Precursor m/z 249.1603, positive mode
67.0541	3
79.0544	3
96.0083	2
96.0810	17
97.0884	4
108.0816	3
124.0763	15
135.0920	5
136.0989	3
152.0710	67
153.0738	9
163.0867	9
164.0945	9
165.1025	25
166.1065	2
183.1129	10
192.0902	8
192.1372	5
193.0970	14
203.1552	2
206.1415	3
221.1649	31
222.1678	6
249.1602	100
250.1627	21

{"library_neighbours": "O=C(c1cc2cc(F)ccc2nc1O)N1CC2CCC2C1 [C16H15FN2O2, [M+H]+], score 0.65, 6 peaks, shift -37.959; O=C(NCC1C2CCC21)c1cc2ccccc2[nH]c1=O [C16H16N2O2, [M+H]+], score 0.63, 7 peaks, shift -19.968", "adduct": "[M+H-H2O]+", "neutral_mass": "266.1630", "formula": "C14H22N2O3", "fragments": "221.1649 C13H21N2O+, 165.1025 C9H13N2O+, 152.0710 C8H10NO2+, 124.0763 C7H10NO+, 96.0810 C6H10N+", "smiles": "CN(C(=O)c1cc(C(C)(C)C)on1)C1CCCC1O", "instrument": "Bruker timsTOF Pro 2", "collision_energy": "20/40/60 eV combined", "ccs": "160.7"}
